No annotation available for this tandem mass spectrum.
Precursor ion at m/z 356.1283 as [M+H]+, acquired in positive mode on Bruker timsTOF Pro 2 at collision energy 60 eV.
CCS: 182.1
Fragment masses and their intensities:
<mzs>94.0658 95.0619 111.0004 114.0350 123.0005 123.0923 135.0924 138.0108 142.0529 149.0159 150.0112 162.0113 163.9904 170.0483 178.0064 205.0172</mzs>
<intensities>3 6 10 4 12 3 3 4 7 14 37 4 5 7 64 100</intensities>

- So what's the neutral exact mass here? 355.1200
- Can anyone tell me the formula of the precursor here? C18H19ClN5O+
- Propose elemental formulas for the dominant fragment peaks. 205.0172 C10H6ClN2O+, 162.0113 C9H5ClN+, 142.0529 C9H6N2+, 111.0004 C6H4Cl+, 95.0619 C5H7N2+
- Which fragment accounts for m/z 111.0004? C6H4Cl+
- The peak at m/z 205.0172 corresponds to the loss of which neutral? C8H13N3
- Which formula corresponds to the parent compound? C18H18ClN5O
- Double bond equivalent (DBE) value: 12
- Identify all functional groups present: amide, benzene ring, pyrrolidine, pyrazole, aryl chloride
- Putative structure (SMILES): Cn1cc(C2CCN(C(=O)c3c[nH]nc3-c3ccccc3Cl)C2)cn1
